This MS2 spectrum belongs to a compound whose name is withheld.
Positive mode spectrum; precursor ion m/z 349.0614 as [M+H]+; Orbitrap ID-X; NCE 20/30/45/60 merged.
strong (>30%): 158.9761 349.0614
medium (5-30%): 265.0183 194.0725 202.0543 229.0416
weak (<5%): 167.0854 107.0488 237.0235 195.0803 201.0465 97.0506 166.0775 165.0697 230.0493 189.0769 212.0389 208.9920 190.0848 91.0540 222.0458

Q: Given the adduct [M+H]+, what is the neutral mass? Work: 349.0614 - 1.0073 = 348.0541 Da.
5 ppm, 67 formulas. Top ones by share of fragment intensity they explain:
C15H14ClN4O2P -0.5 ppm, 98%
C16H14Cl2N4O -1.0 ppm, 99%
C9H13ClF4N6S -1.7 ppm, 93%
C10H11F2N6O4P -1.8 ppm, 100%
Coverage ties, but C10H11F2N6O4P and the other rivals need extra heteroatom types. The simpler C16H14Cl2N4O is right (-1.0 ppm; RDBE 11).
Working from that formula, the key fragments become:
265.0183 C14H11Cl2O+, loss of C2H4N4
229.0416 C14H10ClO+, loss of C2H5ClN4
202.0543 C13H11Cl+, loss of C3H4ClN4O
158.9761 C7H5Cl2+, loss of C9H10N4O
107.0488 C7H7O+, loss of C9H8Cl2N4
Fragment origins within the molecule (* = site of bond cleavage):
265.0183 *Cc1cccc(OCc2ccc(Cl)cc2Cl)c1
158.9761 *Cc1ccc(Cl)cc1Cl
What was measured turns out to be Clc1ccc(COc2cccc(CNc3ncn[nH]3)c2)c(Cl)c1, i.e. C16H14Cl2N4O.
